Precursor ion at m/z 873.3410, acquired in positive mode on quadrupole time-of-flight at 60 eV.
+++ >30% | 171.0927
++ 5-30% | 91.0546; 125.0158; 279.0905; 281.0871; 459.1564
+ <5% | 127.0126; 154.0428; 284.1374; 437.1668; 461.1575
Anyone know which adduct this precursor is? [2M+H]+
Molecular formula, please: C24H25ClN4O2
Elemental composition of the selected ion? C48H51Cl2N8O4+
Peak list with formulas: 125.0158 C7H6Cl+, 91.0546 C7H7+
Structure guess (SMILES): CN(Cc1cnn(Cc2ccccc2)c1)C(=O)C1CC(=O)N(Cc2ccccc2Cl)C1
